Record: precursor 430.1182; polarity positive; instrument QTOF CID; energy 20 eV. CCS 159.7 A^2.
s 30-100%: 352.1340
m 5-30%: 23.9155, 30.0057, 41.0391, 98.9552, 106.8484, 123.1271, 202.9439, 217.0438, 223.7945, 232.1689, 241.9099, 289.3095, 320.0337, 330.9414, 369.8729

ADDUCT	[M+H]+
CANDIDATE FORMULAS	C19H19N5O5S (+0.5 ppm), C14H14F3N9O4 (-2.7 ppm), C10H26F2N5O5PS2 (+6.6 ppm), C14H19N7O7S (+9.9 ppm); 238 CHNOPSFCl formulas within 10 ppm
FORMULA	C19H19N5O5S
SMILES	COc1ccc(CCNC(=O)c2nc3n(n2)-c2ccccc2S(=O)(=O)N3)cc1OC
